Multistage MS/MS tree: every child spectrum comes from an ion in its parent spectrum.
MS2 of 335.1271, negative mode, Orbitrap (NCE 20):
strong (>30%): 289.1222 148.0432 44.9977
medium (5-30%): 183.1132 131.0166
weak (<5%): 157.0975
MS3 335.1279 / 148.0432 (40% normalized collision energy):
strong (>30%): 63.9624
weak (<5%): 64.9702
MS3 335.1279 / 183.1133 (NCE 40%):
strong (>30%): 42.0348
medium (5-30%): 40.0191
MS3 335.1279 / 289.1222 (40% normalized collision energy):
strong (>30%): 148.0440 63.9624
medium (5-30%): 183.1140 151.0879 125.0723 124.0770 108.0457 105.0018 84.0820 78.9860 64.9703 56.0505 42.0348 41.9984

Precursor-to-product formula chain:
C13H23N2O6S-, minus C8H13NO4 gives C5H10NO2S-
C13H23N2O6S-, minus C4H8O4S gives C9H15N2O2-
C13H23N2O6S-, minus CH2O2 gives C12H21N2O4S-
What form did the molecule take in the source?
[M+HCOO]-
Assigned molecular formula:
C12H22N2O4S
Q: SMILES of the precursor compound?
COC1(CNC(=O)N2CCS(=O)(=O)CC2C)CCC1
